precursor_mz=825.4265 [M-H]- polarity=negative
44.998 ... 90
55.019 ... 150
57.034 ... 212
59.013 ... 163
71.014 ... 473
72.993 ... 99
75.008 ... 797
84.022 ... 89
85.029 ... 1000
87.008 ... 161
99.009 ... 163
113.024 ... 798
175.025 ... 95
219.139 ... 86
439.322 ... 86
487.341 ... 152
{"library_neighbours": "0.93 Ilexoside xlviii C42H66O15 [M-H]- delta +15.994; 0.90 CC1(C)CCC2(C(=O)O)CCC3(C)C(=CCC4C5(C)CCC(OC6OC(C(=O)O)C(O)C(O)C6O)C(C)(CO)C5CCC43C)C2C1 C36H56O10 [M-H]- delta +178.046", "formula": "C42H66O16", "class": "Prenol lipids / Terpene glycosides", "smiles": "CC1(C)CCC2(C(=O)OC3OC(CO)C(O)C(O)C3O)CCC3(C)C(=CCC4C5(C)CCC(OC6OC(C(=O)O)C(O)C(O)C6O)C(CO)(CO)C5CCC43C)C2C1", "name": "Hexopyranose, 1-O-[(3beta,5xi,9xi)-3-(hexopyranuronosyloxy)-23,24-dihydroxy-28-oxoolean-12-en-28-yl]-", "instrument": "Orbitrap ID-X, MSn scans merged into one pseudo-MS2", "collision_energy": "NCE 20/40/45/60 merged"}
